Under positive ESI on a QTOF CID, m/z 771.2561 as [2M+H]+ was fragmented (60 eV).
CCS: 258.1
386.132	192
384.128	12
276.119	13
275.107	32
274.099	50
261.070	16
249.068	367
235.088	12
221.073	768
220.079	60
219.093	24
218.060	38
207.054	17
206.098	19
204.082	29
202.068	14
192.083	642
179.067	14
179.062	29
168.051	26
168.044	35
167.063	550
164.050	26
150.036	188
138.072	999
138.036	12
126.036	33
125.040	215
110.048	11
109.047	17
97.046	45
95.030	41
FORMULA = C20H17F2N3O3
PRECURSOR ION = C40H35F4N6O6+
SMILES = Cc1cc(N2CC(c3nc(COc4ccc(F)cc4)no3)CC2=O)ccc1F
NAME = 1-(4-fluoro-3-methylphenyl)-4-{3-[(4-fluorophenoxy)methyl]-1,2,4-oxadiazol-5-yl}pyrrolidin-2-one
